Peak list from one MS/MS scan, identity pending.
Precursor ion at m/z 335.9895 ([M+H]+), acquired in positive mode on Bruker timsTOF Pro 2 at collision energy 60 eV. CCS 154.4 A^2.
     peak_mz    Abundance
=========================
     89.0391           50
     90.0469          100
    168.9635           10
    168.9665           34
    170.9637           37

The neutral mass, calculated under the [M+H]+ assumption, is 335.9895 - 1.0073 = 334.9822 Da.
The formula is C11H14BrNO4S (-1.4 ppm, RDBE 5).
Given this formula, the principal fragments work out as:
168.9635 C7H6Br+, loss of C4H9NO4S
90.0469 C7H6+, loss of C4H9BrNO4S
89.0391 C7H5+, loss of C4H10BrNO4S
Confirmed: Cc1cccc(S(=O)(=O)N(C)CCC(=O)O)c1Br (C11H14BrNO4S).
